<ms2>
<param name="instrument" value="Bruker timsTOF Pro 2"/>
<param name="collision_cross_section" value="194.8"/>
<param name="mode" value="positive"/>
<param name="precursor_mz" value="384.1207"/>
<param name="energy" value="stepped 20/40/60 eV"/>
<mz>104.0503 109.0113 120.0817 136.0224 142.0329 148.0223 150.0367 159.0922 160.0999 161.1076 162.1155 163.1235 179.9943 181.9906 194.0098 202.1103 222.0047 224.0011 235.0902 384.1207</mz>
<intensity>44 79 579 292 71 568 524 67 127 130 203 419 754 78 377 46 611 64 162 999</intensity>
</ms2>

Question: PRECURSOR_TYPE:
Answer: [M+H]+
Question: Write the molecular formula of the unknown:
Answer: C20H21N3OS2
Question: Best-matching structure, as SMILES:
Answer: N1(c2ccccc2)CCN(C(=O)CSCc2nc3ccccc3s2)CC1
